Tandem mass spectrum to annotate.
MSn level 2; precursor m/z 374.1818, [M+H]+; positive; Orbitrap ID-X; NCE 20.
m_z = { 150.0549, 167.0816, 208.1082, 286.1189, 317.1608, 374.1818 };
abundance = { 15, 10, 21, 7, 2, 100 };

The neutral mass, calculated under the [M+H]+ assumption, is 374.1818 - 1.0073 = 373.1745 Da.
Accurate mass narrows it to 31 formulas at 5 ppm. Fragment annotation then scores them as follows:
C13H24ClN9O2 +1.0 ppm, 100%
C18H23N5O4 -1.3 ppm, 100%
C12H24N9O3P +1.5 ppm, 100%
C13H32ClN5OS2 +2.3 ppm, 100%
C15H24FN5O5 -4.4 ppm, 88%
Candidate C18H23N5O4 preferred (-1.3 ppm, RDBE 10); candidates such as C13H24ClN9O2 achieve the same coverage only with more heteroatom kinds.
What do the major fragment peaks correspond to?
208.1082 C10H14N3O2+, loss of C8H10N2O2
167.0816 C8H11N2O2+, loss of C10H13N3O2
150.0549 C8H8NO2+, loss of C10H16N4O2
Observed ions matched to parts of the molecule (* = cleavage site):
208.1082 *C1CCN(c2cc(=O)n(C)c(=O)n2C)C1
167.0816 *NCc1cc2c(cn1)OCCO2
150.0549 *Cc1cc2c(cn1)OCCO2
Conclusion: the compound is Cn1c(N2CCC(NCc3cc4c(cn3)OCCO4)C2)cc(=O)n(C)c1=O, formula C18H23N5O4.
